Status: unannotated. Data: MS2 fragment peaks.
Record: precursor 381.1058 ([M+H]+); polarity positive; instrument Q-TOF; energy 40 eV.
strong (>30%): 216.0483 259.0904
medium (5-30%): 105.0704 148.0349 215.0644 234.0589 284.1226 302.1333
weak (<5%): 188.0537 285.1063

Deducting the [M+H]+ adduct from the precursor gives 381.1058 - 1.0073 = 380.0985 Da.
10 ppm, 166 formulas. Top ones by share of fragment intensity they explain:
C13H21N2O9P +0.1 ppm, 100%
C14H21ClN2O8 -0.3 ppm, 100%
C16H20N4O3S2 +2.2 ppm, 100%
Tie-break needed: C16H20N4O3S2 = C13H21N2O9P on fragment coverage. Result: C16H20N4O3S2 (+2.2 ppm, RDBE 9).
Interpreting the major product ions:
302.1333 C16H20N3OS+, loss of HNO2S
285.1063 C16H17N2OS+, loss of H4N2O2S
284.1226 C16H18N3S+, loss of H3NO3S
259.0904 C14H15N2OS+, loss of C2H6N2O2S
216.0483 C12H10NOS+, loss of C4H11N3O2S
215.0644 C12H11N2S+, loss of C4H10N2O3S
105.0704 C8H9+, loss of C8H12N4O3S2
Output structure Cc1ccc(Cc2nc(C(=O)N3CCN(S(N)(=O)=O)CC3)cs2)cc1, formula C16H20N4O3S2.
